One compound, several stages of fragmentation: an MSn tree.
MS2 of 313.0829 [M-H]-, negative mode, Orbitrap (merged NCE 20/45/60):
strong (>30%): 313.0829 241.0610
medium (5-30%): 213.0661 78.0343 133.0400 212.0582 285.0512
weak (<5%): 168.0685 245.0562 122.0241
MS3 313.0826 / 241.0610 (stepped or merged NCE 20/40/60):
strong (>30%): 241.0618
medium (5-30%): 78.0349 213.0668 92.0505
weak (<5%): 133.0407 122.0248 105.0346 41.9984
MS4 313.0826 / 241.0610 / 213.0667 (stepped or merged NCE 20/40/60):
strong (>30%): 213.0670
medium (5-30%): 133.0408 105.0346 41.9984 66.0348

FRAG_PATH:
C16H13N2O5-, minus C3H4O2 gives C13H9N2O3-, minus CO gives C12H9N2O2-
Formula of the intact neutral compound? C16H14N2O5. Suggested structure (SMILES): CCOC(=O)c1c(C)c(=O)oc2c1c(=O)[nH]n2-c1ccccc1.
